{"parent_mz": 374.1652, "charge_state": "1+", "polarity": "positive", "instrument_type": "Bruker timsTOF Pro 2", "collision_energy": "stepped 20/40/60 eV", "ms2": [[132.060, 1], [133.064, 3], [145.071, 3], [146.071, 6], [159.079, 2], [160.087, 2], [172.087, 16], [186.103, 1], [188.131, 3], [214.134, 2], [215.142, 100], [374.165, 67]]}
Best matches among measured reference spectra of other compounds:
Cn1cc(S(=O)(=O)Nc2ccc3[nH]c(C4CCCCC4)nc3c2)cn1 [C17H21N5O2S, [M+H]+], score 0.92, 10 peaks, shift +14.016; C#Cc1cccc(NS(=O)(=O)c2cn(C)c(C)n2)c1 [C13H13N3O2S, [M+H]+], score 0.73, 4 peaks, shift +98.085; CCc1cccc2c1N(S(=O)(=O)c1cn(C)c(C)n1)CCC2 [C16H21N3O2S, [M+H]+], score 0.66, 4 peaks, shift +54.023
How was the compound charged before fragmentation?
[M+H]+
Candidate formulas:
C18H23N5O2S (+1.8 ppm), C14H28FNO7S (+2.3 ppm), C15H27ClF3N3S (+3.5 ppm), C15H25Cl2N7 (+8.2 ppm); 75 CHNOPSFCl formulas within 10 ppm
State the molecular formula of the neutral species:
C18H23N5O2S
Precursor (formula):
C18H24N5O2S+
Annotated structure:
CCn1cc(S(=O)(=O)Nc2ccc3[nH]c(C4CCCCC4)nc3c2)cn1
